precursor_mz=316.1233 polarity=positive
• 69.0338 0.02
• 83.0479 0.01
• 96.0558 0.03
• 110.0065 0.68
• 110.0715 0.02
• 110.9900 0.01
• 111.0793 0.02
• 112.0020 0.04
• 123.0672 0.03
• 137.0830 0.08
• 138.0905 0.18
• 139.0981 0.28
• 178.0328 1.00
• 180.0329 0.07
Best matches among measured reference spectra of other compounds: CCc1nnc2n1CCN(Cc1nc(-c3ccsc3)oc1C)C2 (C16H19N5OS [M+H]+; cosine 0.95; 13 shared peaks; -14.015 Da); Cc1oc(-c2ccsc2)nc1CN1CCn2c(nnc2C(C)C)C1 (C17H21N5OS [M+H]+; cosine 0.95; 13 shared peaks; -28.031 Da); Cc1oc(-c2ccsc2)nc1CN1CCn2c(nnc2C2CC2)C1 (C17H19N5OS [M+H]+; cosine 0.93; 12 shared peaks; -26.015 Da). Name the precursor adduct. [M+H]+. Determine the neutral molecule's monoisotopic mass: 315.1154. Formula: C15H17N5OS. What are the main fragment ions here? 178.0328 C9H8NOS+; 139.0981 C6H11N4+; 137.0830 C6H9N4+; 123.0672 C5H7N4+. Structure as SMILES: Cc1oc(-c2ccsc2)nc1CN1CCn2c(C)nnc2C1. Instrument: Bruker timsTOF Pro 2. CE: 40 eV. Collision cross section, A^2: 167.3.
